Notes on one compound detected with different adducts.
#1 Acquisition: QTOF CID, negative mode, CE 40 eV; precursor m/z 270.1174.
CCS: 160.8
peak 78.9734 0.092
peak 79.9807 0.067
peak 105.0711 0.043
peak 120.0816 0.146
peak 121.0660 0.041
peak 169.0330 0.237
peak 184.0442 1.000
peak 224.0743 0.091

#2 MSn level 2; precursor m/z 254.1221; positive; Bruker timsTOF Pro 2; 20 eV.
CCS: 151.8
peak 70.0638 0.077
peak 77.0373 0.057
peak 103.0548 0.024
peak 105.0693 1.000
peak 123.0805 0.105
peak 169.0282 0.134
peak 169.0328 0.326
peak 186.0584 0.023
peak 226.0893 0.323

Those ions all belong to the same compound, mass 271.1247 from 270.1174 as [M-H]-; 271.1254 from 254.1221 as [M+H-H2O]+.
Which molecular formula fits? C13H21NO3S
Top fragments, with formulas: from the [M-H]- precursor, 224.0743 C11H14NO2S-, 184.0442 C8H10NO2S-, 169.0330 C8H9O2S-, 79.9807 H2NO2S-, 78.9734 HNO2S-
Give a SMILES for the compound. CCC(CCO)NS(=O)(=O)c1cc(C)ccc1C
